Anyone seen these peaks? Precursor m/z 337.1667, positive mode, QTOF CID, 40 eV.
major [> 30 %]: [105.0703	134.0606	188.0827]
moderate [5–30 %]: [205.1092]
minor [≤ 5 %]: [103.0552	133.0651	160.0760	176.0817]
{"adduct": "[M+H]+", "formula": "C19H20N4O2", "fragments": "188.0827 C10H10N3O+, 134.0606 C8H8NO+, 105.0703 C8H9+", "smiles": "COc1ccc(-c2nc(CNC(=O)Cc3ccc(C)cc3)n[nH]2)cc1"}
